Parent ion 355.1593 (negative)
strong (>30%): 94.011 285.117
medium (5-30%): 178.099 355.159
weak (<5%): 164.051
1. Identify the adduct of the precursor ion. [M-H]-
2. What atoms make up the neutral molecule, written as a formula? C16H22F2N4O3
3. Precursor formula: C16H21F2N4O3-
4. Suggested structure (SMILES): CNC(=O)C1CN(C(=O)C(F)(F)C2(O)CCC2)CC1c1cnn(C)c1
5. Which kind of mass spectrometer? Bruker timsTOF Pro 2
6. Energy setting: 20 eV
7. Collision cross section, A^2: 180.7
